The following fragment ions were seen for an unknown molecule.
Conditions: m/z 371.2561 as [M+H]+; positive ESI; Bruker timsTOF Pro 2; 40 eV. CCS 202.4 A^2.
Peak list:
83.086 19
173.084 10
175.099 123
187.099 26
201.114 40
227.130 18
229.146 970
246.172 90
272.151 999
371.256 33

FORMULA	C20H30N6O
SMILES	Cc1nn(C)c2nccc(N3CCC(NC(=O)NC4CCCCC4)CC3)c12
